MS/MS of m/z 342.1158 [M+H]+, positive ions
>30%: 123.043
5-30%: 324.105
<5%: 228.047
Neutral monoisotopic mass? 341.1086. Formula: C19H19NO3S. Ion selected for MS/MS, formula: C19H20NO3S+. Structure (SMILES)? c1(C)cc(C(=O)NCC(O)c2ccc(-c3ccsc3)cc2)c(C)o1. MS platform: Orbitrap ID-X. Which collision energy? NCE 20.
